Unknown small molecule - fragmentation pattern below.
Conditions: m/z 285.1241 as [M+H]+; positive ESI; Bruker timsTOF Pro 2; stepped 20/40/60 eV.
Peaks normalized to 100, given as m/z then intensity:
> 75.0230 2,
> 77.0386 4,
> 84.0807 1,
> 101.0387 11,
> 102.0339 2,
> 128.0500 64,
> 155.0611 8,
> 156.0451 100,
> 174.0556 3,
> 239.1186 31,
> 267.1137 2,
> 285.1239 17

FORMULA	C16H16N2O3
GROUPS	carboxylic acid; amide; benzene ring; pyridine
SMILES	O=C(NC1(C(=O)O)CCCC1)c1cccc2cccnc12
